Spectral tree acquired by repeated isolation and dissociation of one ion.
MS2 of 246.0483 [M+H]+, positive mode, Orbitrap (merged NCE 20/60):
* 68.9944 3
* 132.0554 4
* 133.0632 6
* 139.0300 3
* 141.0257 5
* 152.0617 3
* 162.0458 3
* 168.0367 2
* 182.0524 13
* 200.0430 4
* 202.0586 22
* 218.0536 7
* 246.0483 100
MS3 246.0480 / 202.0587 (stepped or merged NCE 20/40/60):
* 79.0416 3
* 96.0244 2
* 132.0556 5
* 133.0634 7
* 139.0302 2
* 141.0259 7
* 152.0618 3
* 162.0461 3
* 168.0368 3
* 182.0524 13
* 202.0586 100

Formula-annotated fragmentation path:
C9H7F3N3O2+, minus CO2 gives C8H7F3N3+
Formula: C9H6F3N3O2
Smiles: Cn1c(C(F)(F)F)nc2cncc(C(=O)O)c21
